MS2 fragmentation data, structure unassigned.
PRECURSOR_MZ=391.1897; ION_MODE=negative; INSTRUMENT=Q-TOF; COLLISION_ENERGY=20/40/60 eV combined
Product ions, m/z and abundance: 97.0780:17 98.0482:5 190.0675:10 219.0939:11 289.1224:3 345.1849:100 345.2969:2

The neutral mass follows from [M+HCOO]- as 391.1897 - 44.9982 = 346.1915 Da.
Entry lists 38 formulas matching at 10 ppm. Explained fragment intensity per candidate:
C17H23FN6O -0.7 ppm, 99%
C20H22N6 +2.6 ppm, 99%
C12H26N8O2S +4.5 ppm, 99%
C17H23FN6O or C20H22N6? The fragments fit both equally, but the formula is C17H23FN6O (-0.7 ppm, RDBE 9).
Fragment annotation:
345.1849 C17H22FN6O-, loss of formic acid from the adduct (CH2O2)
289.1224 C13H14FN6O-, loss of C5H10O2
219.0939 C12H12FN2O-, loss of C6H12N4O2
190.0675 C11H9FNO-, loss of C7H15N5O2
98.0482 C2H4N5-, loss of C16H20FNO3
97.0780 C5H9N2-, loss of C13H15FN4O3
For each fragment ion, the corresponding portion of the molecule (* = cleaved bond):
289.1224 *n1nnnc1CNC(=O)NCC1(c2cccc(F)c2)CC1
219.0939 *CNC(=O)NCC1(c2cccc(F)c2)CC1
190.0675 *C(=O)NCC1(c2cccc(F)c2)CC1
98.0482 *NCc1nnnn1*
The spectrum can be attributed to 1-[(1-butyl-1H-1,2,3,4-tetrazol-5-yl)methyl]-3-{[1-(3-fluorophenyl)cyclopropyl]methyl}urea, C17H23FN6O, CCCCn1nnnc1CNC(=O)NCC1(c2cccc(F)c2)CC1.
